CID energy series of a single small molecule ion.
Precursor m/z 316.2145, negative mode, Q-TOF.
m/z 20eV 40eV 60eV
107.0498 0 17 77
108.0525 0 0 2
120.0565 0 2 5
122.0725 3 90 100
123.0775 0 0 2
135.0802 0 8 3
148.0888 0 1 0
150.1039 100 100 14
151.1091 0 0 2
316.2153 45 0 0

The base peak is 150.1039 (C8H12N3-) when the collision energy is low and 122.0725 (C6H8N3-) when it is high.
Q: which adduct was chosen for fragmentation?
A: [M-H]-
Q: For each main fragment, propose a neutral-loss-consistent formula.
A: 150.1039 C8H12N3-; 122.0725 C6H8N3-
Q: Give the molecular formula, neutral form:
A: C17H27N5O
Q: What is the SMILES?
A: Cn1nc(C2CCC2)cc1NC(=O)NC1CCN(C2CC2)CC1
